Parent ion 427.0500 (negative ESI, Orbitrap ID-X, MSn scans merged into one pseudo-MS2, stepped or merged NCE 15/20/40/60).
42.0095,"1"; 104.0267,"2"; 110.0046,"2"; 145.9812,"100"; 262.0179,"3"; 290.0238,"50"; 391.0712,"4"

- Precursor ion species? [M+Cl]-
- what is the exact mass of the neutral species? 392.0800
- Proposed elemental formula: C16H14ClFN6O3
- Key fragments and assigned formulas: 391.0712 C16H13ClFN6O3-, 145.9812 C5H2ClFNO-
- Compound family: Azoles / Tetrazoles
- Annotation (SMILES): NC(CC(=O)O)Cn1nnc(-c2ccc(Oc3ncc(Cl)cc3F)cc2)n1
